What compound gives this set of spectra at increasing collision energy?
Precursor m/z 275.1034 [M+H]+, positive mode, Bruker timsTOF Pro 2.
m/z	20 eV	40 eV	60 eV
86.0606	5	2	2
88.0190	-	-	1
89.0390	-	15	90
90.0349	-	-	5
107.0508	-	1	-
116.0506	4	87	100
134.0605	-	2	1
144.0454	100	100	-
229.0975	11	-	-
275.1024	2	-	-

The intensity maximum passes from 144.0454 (C9H6NO+) at low energy to 116.0506 (C8H6N+) at high energy.
1. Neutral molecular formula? C14H14N2O4
2. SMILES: N#CCc1cccc(C(=O)N2CCOCC2C(=O)O)c1
